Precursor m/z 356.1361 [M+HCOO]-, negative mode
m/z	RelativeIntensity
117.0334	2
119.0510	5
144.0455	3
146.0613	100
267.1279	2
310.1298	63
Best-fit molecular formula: C16H17N5O2
Best-matching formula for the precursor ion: C17H18N5O4-
Molecular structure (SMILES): O=C(NCc1cc2ccccc2o1)NCc1nnc2n1CCC2
Which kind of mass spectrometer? Bruker timsTOF Pro 2
CE: 20/40/60 eV combined
CCS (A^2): 187.5
